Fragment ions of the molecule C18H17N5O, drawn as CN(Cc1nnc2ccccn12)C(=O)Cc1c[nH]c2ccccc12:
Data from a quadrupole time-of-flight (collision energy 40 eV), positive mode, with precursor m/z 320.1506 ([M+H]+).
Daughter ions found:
[120.0559,1.00] [C6H6N3+] [130.0654,0.66] [C9H8N+] [132.0561,0.88] [C7H6N3+] [163.0990,0.15] [C8H11N4+] [261.1147,0.04]
